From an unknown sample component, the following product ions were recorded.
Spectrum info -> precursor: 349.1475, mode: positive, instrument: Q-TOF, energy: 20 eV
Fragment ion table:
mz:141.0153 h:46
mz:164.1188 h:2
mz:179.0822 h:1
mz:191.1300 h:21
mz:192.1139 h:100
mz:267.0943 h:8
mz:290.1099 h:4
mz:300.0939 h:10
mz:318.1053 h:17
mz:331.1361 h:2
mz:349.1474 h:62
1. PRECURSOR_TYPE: [M+H]+
2. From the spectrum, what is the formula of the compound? C17H18F2N4O2
3. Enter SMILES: Fc1cccc(F)c1C(=O)NC1CCC(=O)N(C)C1c1ccnn1C
